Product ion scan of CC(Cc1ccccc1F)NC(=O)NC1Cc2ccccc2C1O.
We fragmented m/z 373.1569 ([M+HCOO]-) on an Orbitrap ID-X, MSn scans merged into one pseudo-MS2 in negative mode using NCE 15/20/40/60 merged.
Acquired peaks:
44.998 1.00 | 191.082 0.20 = C10H11N2O2- | 327.151 0.19 = C19H20FN2O2- | 59.025 0.12 = CH3N2O- | 41.998 0.11 = CNO- | 146.061 0.10 = C9H8NO- | 174.056 0.06 = C10H8NO2- | 373.157 0.05 | 131.050 0.04 = C9H7O-
